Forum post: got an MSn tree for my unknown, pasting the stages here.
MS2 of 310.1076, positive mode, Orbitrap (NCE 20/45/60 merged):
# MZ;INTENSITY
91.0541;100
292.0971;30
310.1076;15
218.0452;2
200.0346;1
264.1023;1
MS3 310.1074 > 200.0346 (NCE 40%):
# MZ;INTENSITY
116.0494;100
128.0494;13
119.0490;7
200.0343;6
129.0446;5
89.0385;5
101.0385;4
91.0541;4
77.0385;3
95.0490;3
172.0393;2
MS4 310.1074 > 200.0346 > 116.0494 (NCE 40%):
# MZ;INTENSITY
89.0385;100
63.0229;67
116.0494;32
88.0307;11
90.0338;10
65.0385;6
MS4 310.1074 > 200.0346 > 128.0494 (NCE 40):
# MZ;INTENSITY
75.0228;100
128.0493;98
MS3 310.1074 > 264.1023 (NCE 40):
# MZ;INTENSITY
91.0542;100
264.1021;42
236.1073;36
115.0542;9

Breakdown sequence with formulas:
C18H16NO4+ -(C7H10O)-> C11H6NO3+ -(C2O3)-> C9H6N+
C18H16NO4+ -(CH2O2)-> C17H14NO2+
Q: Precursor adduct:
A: [M+H]+
Q: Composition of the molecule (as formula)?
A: C18H15NO4
Q: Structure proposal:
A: CN(Cc1ccccc1)c1ccc2cc(C(=O)O)c(=O)oc2c1
Q: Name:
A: 7ACC2
